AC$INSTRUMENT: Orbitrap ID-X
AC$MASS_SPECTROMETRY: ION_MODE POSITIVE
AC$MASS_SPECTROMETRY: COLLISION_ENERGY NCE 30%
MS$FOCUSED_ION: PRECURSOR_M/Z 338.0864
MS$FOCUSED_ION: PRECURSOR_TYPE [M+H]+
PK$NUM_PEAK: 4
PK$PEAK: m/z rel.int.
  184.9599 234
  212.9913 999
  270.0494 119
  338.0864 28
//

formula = C15H20BrN3O
smiles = CCOc1ccc(CNCCCn2ccnc2)cc1Br
name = N-(3-bromo-4-ethoxybenzyl)-3-(1H-imidazol-1-yl)propan-1-amine
